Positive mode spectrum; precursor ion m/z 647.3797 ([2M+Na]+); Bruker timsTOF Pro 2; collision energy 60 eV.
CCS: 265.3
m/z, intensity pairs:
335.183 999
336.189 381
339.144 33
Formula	C18H24N4O
